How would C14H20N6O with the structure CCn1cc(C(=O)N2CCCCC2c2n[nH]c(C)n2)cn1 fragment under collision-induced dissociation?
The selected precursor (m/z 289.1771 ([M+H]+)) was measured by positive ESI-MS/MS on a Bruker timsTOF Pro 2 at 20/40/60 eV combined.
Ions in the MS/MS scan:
  95.0243; 68
  123.0560; 100
  165.1143; 3
  193.1093; 18
  289.1777; 33
Collision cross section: 169.1
